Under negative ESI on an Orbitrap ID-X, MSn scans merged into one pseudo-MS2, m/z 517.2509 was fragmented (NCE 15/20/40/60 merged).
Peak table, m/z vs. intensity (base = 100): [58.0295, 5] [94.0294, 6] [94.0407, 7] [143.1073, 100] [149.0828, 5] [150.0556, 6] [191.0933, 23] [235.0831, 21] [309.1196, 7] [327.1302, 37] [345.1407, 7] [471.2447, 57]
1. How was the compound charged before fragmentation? [M+HCOO]-
2. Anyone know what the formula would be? C21H36N4O8
3. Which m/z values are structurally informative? 143.1073 = fatty acyl carboxylate 8:0
4. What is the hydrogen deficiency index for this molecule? 6
5. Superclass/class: Lipids and lipid-like molecules > Fatty Acyls > Fatty acid esters
6. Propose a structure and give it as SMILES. CCCCCCCC(=O)OCC(O)C(OC)C1OC(C(=O)O)=CC(N=C(N)N)C1NC(C)=O
7. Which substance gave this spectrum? Laninamivir octanoate
